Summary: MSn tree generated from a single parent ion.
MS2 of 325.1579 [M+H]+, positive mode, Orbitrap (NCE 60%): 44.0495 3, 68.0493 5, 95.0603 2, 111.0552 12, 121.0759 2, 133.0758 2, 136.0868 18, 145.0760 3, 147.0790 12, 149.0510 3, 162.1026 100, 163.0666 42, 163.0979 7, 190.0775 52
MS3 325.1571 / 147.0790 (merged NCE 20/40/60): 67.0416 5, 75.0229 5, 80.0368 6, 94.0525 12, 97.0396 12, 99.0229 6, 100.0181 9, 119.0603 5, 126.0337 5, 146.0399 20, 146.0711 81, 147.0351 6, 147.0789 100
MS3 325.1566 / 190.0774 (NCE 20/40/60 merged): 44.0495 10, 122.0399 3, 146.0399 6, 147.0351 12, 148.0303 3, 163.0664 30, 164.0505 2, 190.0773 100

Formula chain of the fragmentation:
C17H18FN6+, minus C7H9N3 gives C10H9FN3+
Formula	C17H17FN6
Smiles	Cc1ccnc(N2CCN(c3ncnc4cc(F)ccc34)CC2)n1
